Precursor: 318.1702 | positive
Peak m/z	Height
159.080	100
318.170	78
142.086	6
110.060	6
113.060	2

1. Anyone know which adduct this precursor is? [M+H]+
2. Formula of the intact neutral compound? C18H23NO4
3. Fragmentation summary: 159.080 C11H11O+, 142.086 C7H12NO2+, 110.060 C6H8NO+
4. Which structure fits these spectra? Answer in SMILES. COCC1(C(=O)O)CCN(C(=O)c2ccc3c(c2)CCCC3)C1
5. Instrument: Orbitrap ID-X
6. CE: NCE 15%
